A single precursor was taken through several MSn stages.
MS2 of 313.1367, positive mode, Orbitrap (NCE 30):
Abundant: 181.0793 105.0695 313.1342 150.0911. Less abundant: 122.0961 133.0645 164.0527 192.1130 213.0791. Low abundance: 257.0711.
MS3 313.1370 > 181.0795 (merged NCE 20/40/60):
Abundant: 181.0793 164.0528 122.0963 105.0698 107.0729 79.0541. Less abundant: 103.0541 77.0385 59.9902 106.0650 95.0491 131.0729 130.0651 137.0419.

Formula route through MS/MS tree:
C18H21N2OS+ -(C9H8O)-> C9H13N2S+
{"adduct": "[M+H]+", "formula": "C18H20N2OS", "smiles": "Cc1cccc(NC(S)=NC(=O)CCc2ccccc2)c1C"}
